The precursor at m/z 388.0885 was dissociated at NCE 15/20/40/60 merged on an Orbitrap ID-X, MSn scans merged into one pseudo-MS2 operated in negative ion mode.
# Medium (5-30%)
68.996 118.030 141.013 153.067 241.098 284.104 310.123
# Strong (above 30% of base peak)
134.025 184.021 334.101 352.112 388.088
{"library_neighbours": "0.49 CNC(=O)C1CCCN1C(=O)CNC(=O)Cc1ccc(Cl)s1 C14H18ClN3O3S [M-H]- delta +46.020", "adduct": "[M+Cl]-", "formula": "C16H17F2N3O4", "precursor_ion": "C16H17ClF2N3O4-", "fragments": "352.112 C16H16F2N3O4-, 334.101 C16H14F2N3O3-, 134.025 C7H4NO2-", "smiles": "NC(=O)C1(NC(=O)CN2C(=O)C(F)(F)Oc3ccccc32)CCCC1"}
